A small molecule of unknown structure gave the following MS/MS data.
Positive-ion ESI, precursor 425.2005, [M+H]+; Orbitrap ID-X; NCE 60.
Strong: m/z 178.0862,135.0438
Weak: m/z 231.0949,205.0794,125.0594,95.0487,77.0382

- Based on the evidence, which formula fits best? C23H28N4O2S
- Molecular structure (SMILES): COc1ccc(C(=O)NCCN2CCN(c3nc4c(C)c(C)ccc4s3)CC2)cc1
